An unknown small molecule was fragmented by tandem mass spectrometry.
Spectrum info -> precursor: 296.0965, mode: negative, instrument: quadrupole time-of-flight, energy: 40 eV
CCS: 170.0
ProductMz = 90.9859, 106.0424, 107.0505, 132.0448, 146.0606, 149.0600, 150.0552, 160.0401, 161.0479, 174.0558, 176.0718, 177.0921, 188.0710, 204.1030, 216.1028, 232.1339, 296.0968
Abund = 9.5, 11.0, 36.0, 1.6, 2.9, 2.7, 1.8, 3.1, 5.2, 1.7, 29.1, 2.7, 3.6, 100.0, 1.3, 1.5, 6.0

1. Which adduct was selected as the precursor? [M-H]-
2. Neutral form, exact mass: 297.1035
3. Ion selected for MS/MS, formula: C14H18NO4S-
4. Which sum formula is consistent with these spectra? C14H19NO4S
5. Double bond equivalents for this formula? 6
6. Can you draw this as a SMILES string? Cc1ccc(C(=O)N2CCS(=O)(=O)C(C)(C)C2)cc1O
